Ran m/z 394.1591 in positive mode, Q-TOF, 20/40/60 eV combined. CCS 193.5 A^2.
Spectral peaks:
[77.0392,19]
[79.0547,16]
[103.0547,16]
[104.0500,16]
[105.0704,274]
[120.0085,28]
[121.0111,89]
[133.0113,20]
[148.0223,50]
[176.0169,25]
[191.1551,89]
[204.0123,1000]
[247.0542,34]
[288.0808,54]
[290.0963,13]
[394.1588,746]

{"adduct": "[M+H]+", "neutral_mass": "393.1511", "precursor_ion": "C22H24N3O2S+", "formula": "C22H23N3O2S", "groups": "amide; tertiary amine; benzene ring; pyridine; piperazine; thiophene", "smiles": "c1(-c2ccc(C(=O)N3CCN(Cc4ccccc4C)CC3)c(=O)[nH]2)cccs1"}
